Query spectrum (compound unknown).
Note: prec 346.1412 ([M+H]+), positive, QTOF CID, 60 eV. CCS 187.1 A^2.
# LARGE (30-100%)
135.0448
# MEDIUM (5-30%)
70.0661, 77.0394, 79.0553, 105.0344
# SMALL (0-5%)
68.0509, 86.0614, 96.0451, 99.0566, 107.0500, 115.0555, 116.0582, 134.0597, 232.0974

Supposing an [M+H]+ ion, M works out to 346.1412 - 1.0073 = 345.1339 Da.
62 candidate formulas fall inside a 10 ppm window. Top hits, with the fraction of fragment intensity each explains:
C14H20FN3O6 +0.9 ppm, 100%
C10H19N9O3S +2.2 ppm, 100%
C17H19N3O5 +4.2 ppm, 100%
Tie-break: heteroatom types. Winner C17H19N3O5 (+4.2 ppm, RDBE 10); runner-up C14H20FN3O6 needs more element kinds.
Explaining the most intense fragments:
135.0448 C8H7O2+, loss of C9H13N3O3; methylenedioxybenzyl or methoxybenzoyl
105.0344 C7H5O+, loss of C10H15N3O4
79.0553 C6H7+, loss of C11H13N3O5
77.0394 C6H5+, loss of C11H15N3O5; phenyl
70.0661 C4H8N+, loss of C13H12N2O5; pyrrolinium (proline/pyrrolidine immonium)
Explained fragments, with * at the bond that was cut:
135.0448 *Cc1ccc2c(c1)OCO2
Compound: Cn1cc(OC2CN(C(=O)Cc3ccc4c(c3)OCO4)CC2O)cn1; Formula: C17H19N3O5
